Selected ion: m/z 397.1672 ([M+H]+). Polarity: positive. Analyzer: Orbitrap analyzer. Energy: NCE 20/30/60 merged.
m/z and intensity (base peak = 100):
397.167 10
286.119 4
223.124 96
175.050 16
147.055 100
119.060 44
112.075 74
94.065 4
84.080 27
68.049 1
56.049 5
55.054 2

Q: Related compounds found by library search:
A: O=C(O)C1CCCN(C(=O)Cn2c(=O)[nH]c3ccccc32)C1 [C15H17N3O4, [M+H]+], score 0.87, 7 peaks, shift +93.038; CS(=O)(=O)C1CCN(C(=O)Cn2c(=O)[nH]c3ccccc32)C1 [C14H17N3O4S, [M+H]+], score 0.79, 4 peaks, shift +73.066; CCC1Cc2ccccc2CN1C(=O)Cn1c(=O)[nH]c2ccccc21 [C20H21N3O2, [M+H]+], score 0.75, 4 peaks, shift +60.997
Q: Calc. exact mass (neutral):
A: 396.1598
Q: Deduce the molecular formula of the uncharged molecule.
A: C21H21FN4O3
Q: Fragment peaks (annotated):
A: 223.124 C12H16FN2O+; 147.055 C8H7N2O+; 112.075 C6H10NO+
Q: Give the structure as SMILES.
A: c1cc(F)cc(NC(=O)C2CCN(C(=O)Cn3c(=O)[nH]c4ccccc43)CC2)c1
